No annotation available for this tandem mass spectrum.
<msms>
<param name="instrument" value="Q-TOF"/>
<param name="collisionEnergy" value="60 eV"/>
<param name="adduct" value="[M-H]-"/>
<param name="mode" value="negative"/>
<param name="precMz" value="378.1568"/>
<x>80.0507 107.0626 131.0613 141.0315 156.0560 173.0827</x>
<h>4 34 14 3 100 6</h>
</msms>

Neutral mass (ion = [M-H]-): 378.1568 + 1.0073 = 379.1641 Da.
10 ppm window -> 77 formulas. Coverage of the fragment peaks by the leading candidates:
C18H23F2N5S -0.4 ppm, 100%
C12H25N7O5S +0.8 ppm, 100%
C20H21N5O3 -1.0 ppm, 100%
C15H22ClN9O +1.3 ppm, 100%
Result: C20H21N5O3 (-1.0 ppm, RDBE 13). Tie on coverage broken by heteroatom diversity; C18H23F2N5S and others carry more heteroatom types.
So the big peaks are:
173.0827 C9H9N4-, loss of C11H11NO3
156.0560 C9H6N3-, loss of C11H14N2O3
131.0613 C8H7N2-, loss of C12H13N3O3
80.0507 C5H6N-, loss of C15H14N4O3
Matched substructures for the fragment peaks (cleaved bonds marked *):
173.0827 *Nc1ccnn1-c1cc(C)ccn1
156.0560 *c1ccnn1-c1cc(C)ccn1
80.0507 *c1ccnc(*)c1
Candidate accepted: N(C(=O)NC(C)c1ccc2c(c1)OCCO2)c1ccnn1-c1cc(C)ccn1, C20H21N5O3.
